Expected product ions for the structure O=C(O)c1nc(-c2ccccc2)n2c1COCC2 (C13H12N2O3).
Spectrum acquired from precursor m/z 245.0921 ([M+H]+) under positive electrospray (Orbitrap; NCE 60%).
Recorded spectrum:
Dominant (> 30 %) at m/z 128.049 104.049 116.049 171.055 [C10H7N2O+] 245.092 [C13H13N2O3+] 68.049 155.060 [C10H7N2+] 169.076 [C11H9N2+].
Intermediate (5–30 %) at m/z 115.054 96.044 142.065 227.081 [C13H11N2O2+] 91.054 105.033 197.071 [C12H9N2O+] 199.087 [C12H11N2O+] 41.039 [C3H5+] 144.081 103.054 143.060 [C9H7N2+].
